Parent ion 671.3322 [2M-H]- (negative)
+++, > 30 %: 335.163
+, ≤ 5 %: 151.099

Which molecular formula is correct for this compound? C18H20N6O
Main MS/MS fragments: 335.163 C18H19N6O-
Structural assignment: Cc1nc(C2CCN(C(=O)c3cnn(Cc4ccccc4)c3)C2)n[nH]1
Name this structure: 3-[1-(1-benzyl-1H-pyrazole-4-carbonyl)pyrrolidin-3-yl]-5-methyl-1H-1,2,4-triazole
Instrument: Bruker timsTOF Pro 2
Collision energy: 40 eV
Collision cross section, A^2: 245.7
